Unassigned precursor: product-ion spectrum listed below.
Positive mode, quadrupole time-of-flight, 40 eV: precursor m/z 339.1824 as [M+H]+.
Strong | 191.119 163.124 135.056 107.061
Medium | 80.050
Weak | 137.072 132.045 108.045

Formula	C19H22N4O2
Smiles	CC(C)Cn1ncc(C(=O)NCc2nc3ccccc3o2)c1C1CC1
